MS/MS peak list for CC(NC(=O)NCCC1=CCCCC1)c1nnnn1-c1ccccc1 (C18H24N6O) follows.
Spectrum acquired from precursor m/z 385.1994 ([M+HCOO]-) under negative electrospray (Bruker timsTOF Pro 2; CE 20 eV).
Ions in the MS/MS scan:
117.046 = 15
188.094 = 27 <C9H10N5->
193.135 = 3 <C11H17N2O->
243.151 = 5
296.177 = 21
339.192 = 100 <C18H23N6O->
385.198 = 4
CCS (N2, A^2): 189.5
